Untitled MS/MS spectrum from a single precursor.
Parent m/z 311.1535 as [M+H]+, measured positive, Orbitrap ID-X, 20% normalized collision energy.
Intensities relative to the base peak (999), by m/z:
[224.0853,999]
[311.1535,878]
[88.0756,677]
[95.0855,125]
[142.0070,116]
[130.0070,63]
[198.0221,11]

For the [M+H]+ case the neutral comes to 311.1535 - 1.0073 = 310.1462 Da.
A 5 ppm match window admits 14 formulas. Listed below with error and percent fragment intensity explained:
C14H22N4O2S -0.4 ppm, 99%
C13H24ClFN2O3 +0.9 ppm, 99%
C12H24FN2O4P +1.5 ppm, 99%
C9H23ClN8S +2.4 ppm, 65%
C11H20F2N4O4 +3.1 ppm, 99%
Fragment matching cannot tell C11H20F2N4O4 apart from C14H22N4O2S; the correct formula is C14H22N4O2S (-0.4 ppm, RDBE 6).
Annotated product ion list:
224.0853 C10H14N3OS+, loss of morpholine (C4H9NO)
142.0070 C4H4N3OS+, loss of C10H19NO
130.0070 C3H4N3OS+, loss of C11H19NO
95.0855 C7H11+, loss of C7H12N4O2S
88.0756 C4H10NO+, loss of C10H13N3OS
Substructure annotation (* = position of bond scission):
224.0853 *C1(CNC(=O)c2cnsn2)CCCCC1
142.0070 *CNC(=O)c1cnsn1
130.0070 *NC(=O)c1cnsn1
95.0855 *CC1(*)CCCCC1
Final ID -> O=C(NCC1(N2CCOCC2)CCCCC1)c1cnsn1 | C14H22N4O2S
